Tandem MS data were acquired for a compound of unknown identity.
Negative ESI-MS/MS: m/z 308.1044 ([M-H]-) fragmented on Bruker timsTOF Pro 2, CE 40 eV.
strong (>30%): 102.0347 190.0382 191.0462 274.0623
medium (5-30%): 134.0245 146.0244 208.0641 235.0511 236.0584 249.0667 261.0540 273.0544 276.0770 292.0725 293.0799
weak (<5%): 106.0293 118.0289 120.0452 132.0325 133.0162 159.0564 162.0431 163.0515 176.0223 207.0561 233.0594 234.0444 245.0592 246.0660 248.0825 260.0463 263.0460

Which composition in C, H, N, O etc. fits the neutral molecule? C17H15N3O3
Candidate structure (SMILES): CNC(=O)c1cc(OC)ccc1NC(=O)c1ccc(C#N)cc1
